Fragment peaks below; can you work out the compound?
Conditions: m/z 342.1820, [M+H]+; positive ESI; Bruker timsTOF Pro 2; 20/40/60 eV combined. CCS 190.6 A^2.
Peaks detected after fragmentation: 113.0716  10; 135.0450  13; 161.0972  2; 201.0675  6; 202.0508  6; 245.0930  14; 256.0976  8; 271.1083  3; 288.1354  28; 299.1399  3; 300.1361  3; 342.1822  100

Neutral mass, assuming [M+H]+: 342.1820 - 1.0073 = 341.1747 Da.
41 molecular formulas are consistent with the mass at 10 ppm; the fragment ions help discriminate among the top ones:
C12H23N9OS +0.3 ppm, 100%
C19H23N3O3 +2.3 ppm, 100%
C14H24ClN7O +4.8 ppm, 93%
C13H24N7O2P +5.3 ppm, 84%
Result: C19H23N3O3 (+2.3 ppm, RDBE 10). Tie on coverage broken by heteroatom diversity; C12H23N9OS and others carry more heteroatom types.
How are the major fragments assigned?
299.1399 C17H19N2O3+, loss of C2H5N
288.1354 C15H18N3O3+, loss of C4H6
256.0976 C15H14NO3+, loss of C4H10N2
245.0930 C13H13N2O3+, loss of C6H11N
202.0508 C11H8NO3+, loss of C8H16N2
201.0675 C11H9N2O2+, loss of C8H15NO
113.0716 C5H9N2O+, loss of C14H15NO2
Identified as COc1ccccc1-c1cc(C(=O)N2CCN(CC3CC3)CC2)no1 (molecular formula C19H23N3O3).
